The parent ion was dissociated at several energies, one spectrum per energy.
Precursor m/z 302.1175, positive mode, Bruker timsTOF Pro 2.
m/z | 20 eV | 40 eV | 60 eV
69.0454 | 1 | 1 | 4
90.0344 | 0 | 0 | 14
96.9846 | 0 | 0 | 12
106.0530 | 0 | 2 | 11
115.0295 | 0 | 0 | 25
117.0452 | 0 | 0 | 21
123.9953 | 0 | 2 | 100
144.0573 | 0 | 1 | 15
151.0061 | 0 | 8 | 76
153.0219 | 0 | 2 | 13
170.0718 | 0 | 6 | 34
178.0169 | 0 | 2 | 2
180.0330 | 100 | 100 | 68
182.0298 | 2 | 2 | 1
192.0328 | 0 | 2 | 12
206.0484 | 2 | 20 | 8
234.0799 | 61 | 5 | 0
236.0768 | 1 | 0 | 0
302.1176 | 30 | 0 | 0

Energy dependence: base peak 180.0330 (C8H7ClN3+) at low CE -> 123.9953 (C6H3ClN+) at high CE.
1. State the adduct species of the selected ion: [M+H]+
2. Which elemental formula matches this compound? C15H16ClN5
3. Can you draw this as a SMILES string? Cc1nc(N2CCC(n3ccnc3)CC2)c(Cl)cc1C#N
